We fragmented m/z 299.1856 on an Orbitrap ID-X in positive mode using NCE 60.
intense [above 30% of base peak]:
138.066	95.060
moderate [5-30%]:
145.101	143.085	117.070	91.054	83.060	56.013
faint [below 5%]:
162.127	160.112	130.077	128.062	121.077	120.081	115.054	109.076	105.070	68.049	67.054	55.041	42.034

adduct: [M+H]+
formula: C17H22N4O
smiles: Cn1nccc1CNC(=O)N1CCC(Cc2ccccc2)C1
